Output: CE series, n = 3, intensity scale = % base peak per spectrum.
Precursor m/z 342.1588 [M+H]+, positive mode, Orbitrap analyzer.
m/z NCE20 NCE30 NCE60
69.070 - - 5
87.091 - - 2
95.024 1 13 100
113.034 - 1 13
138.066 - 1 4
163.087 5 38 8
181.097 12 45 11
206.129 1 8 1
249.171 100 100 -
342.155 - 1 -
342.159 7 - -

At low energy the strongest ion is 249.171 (C13H21N4O+), but at high energy 95.024 (C4H3N2O+) outgrows it.
{"fragments": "249.171 C13H21N4O+; 163.087 C9H11N2O+; 95.024 C4H3N2O+", "formula": "C14H23N5O3S", "smiles": "CNS(=O)(=O)N1CCN(C(=O)c2ccn(C3CCCC3)n2)CC1"}
